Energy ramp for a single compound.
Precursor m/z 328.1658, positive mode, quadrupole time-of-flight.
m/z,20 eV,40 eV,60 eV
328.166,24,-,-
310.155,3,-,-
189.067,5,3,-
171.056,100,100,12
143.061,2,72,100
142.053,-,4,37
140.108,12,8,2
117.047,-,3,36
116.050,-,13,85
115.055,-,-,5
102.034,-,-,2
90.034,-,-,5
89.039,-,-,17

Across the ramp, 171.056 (C10H7N2O+) is the base peak at the low end and 143.061 (C9H7N2+) at the high end.
{"adduct": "[M+H]+", "fragments": "171.056 C10H7N2O+; 143.061 C9H7N2+; 142.053 C9H6N2+; 140.108 C8H14NO+; 116.050 C8H6N+; 89.039 C7H5+", "formula": "C18H21N3O3", "smiles": "O=C(O)CCC1CCCCN1C(=O)c1cccc(-n2cccn2)c1"}
